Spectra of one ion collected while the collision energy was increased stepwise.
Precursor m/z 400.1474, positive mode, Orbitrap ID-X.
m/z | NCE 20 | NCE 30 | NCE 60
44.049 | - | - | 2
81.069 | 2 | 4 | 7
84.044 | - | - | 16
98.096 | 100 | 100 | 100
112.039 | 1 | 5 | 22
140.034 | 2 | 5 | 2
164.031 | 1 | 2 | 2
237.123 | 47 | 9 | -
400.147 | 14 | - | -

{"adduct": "[M+H]+", "fragments": "237.123 C12H17N2O3+, 112.039 C5H6NO2+, 98.096 C6H12N+, 84.044 C4H6NO+", "formula": "C18H20F3N3O4", "smiles": "O=C(CN1C(=O)CCC1=O)N1CCC(COc2cccc(C(F)(F)F)n2)CC1"}
